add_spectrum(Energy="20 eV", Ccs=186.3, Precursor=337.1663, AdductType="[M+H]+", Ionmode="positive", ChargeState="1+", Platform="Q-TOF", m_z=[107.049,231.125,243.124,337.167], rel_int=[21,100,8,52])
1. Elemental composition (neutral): C19H20N4O2
2. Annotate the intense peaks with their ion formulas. 243.124 C13H15N4O+, 231.125 C12H15N4O+, 107.049 C7H7O+
3. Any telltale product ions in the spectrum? 107.049 = hydroxybenzyl
4. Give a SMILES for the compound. CCc1cc(=O)[nH]c(-c2ccc(N(C)Cc3ccc(O)cc3)nc2)n1
